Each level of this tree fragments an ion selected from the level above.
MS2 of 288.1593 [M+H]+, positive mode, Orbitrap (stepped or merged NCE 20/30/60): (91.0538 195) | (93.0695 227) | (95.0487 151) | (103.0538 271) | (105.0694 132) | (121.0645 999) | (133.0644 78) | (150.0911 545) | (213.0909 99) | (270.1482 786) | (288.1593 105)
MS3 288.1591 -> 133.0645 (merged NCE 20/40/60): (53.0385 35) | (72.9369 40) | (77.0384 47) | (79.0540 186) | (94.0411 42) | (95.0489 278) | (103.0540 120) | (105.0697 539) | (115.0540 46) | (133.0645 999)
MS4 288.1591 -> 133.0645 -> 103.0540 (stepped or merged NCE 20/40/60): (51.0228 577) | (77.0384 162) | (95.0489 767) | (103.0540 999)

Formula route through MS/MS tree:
C17H22NO3+ -(C8H13NO2)-> C9H9O+ -(CH2O)-> C8H7+
FORMULA	C17H21NO3
SMILES	CC(NCCc1ccc(O)cc1)C(O)c1ccc(O)cc1
NAME	ritodrine
